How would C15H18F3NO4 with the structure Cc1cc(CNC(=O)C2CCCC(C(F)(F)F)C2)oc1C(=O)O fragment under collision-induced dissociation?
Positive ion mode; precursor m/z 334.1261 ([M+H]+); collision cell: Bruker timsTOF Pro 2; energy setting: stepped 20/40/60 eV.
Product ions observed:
strong (>30%): 139.040 316.116 [C15H17F3NO3+] 131.067 [C7H9F2+]
medium (5-30%): 111.061 [C7H8F+] 111.045 [C6H7O2+] 141.035 109.045 93.034 151.073 [C7H10F3+] 83.050 [C5H7O+] 110.061 85.045 [C5H6F+] 179.069 [C8H10F3O+] 65.038 [C5H5+] 91.054 [C7H7+]
weak (<5%): 334.126 [C15H19F3NO4+] 113.040 82.066 [C5H8N+] 103.036 [C5H5F2+] 67.055 [C5H7+]
